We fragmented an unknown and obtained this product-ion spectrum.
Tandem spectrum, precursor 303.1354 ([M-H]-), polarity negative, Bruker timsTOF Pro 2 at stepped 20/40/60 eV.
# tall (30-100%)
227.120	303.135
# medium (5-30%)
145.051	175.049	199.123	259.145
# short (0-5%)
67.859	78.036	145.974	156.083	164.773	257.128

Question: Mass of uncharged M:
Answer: 304.1423
Question: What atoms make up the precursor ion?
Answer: C16H19N2O4-
Question: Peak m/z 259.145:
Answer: C15H19N2O2-
Question: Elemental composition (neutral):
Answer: C16H20N2O4
Question: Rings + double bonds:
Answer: 8
Question: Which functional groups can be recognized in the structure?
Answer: carboxylic acid, amide, methoxy, pyridine, pyrrolidine
Question: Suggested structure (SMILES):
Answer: COc1ncccc1C(=O)N1C(C(=O)O)CC2CCCCC21
Question: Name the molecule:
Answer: 1-(2-methoxypyridine-3-carbonyl)-octahydro-1H-indole-2-carboxylic acid
